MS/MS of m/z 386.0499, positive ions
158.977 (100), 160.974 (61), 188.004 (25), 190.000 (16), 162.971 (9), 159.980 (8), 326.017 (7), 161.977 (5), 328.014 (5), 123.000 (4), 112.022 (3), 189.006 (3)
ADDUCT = [M+H]+
NEUTRAL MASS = 385.0419
FORMULA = C16H17Cl2N3O2S
FRAGMENTS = 326.017 C15H14Cl2NOS+, 188.004 C8H8Cl2N+, 158.977 C7H5Cl2+, 123.000 C7H4Cl+
GROUPS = amide, urea, benzene ring, thiophene, aryl chloride
SMILES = CN(Cc1ccc(Cl)c(Cl)c1)C(=O)CC(NC(N)=O)c1cccs1
INSTRUMENT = Bruker timsTOF Pro 2
COLLISION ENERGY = 20/40/60 eV combined
CCS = 183.8
